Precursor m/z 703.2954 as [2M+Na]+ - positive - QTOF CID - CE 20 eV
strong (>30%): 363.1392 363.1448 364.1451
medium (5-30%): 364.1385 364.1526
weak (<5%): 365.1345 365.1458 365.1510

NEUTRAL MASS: 340.1535
FORMULA: C18H20N4O3
